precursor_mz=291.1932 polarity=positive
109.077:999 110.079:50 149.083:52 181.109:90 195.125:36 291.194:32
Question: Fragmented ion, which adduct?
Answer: [M+H]+
Question: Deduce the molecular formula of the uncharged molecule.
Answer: C14H22N6O
Question: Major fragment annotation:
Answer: 195.125 C9H15N4O+; 181.109 C8H13N4O+; 149.083 C7H9N4+; 109.077 C6H9N2+
Question: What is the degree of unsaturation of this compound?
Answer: 7
Question: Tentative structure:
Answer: COC1CC(c2nc(C)n[nH]2)N(Cc2cnn(C)c2C)C1
Question: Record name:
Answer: 5-[(2S,4R)-1-[(1,5-dimethyl-1H-pyrazol-4-yl)methyl]-4-methoxypyrrolidin-2-yl]-3-methyl-1H-1,2,4-triazole
Question: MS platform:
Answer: Bruker timsTOF Pro 2
Question: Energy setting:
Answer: stepped 20/40/60 eV
Question: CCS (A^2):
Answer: 167.3
